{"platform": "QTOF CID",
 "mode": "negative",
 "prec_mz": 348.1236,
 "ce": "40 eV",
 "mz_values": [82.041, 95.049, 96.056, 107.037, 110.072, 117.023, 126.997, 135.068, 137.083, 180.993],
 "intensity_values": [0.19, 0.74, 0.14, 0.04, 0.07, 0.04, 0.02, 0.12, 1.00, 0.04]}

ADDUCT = [M-H]-
NEUTRAL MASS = 349.1306
FORMULA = C16H20ClN5O2
FRAGMENTS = 137.083 C6H9N4-; 135.068 C6H7N4-; 110.072 C5H8N3-; 107.037 C4H3N4-; 96.056 C4H6N3-; 82.041 C3H4N3-
GROUPS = urea; benzene ring; aryl chloride
SMILES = CCOc1cc(Cl)ccc1CNC(=O)N1CCn2nc(C)nc2C1
